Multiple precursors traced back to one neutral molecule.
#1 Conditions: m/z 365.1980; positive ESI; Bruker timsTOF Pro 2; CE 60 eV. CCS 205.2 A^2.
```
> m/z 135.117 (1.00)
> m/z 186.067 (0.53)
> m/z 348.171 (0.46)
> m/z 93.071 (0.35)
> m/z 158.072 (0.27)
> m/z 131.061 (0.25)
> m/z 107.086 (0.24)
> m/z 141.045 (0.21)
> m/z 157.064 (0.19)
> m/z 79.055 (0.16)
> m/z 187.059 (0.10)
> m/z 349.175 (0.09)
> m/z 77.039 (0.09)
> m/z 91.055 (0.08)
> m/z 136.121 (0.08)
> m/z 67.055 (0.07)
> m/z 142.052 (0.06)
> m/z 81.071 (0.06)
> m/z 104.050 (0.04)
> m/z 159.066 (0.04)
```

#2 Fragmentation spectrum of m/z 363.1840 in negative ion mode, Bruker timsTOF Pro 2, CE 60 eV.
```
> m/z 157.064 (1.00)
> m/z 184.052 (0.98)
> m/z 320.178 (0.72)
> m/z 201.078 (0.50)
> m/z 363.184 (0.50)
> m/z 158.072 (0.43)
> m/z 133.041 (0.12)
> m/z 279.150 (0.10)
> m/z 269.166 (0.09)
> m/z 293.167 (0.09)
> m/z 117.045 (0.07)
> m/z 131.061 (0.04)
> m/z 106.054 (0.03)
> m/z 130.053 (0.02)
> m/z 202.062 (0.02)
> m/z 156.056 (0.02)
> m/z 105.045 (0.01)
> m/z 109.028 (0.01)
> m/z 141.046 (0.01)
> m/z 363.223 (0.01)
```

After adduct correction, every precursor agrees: 364.1907 from 365.1980 as [M+H]+; 364.1913 from 363.1840 as [M-H]-.
{"formula": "C21H24N4O2", "fragments": "from the [M+H]+ precursor, 348.171 C21H22N3O2+; 186.067 C10H8N3O+; 158.072 C9H8N3+; 135.117 C10H15+; 93.071 C7H9+", "smiles": "NC(=O)c1ccn(-c2ccc(NC(=O)C3C4CC5CC(C4)CC3C5)cc2)n1"}
